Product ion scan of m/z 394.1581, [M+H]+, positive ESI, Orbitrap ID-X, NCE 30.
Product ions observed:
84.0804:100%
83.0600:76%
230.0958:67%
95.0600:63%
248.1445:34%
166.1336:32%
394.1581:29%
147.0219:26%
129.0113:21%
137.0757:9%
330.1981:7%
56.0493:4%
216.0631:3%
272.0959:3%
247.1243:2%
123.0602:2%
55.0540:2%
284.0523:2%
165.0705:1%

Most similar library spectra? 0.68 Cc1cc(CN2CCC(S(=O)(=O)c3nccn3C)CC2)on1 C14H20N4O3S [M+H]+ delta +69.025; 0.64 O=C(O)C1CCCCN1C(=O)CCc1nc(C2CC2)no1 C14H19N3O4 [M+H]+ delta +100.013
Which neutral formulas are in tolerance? C21H25ClFNO3 (+0.3 ppm), C22H23N3O2S (-0.7 ppm), C19H24FN3O3S (-3.6 ppm); 57 CHNOPSFCl formulas within 5 ppm
From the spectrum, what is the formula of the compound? C19H24FN3O3S
Does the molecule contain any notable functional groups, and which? amide, sulfone, benzene ring, piperidine, imidazole, aryl fluoride
Q: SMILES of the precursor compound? Cc1cc(CCC(=O)N2CCC(S(=O)(=O)c3nccn3C)CC2)ccc1F
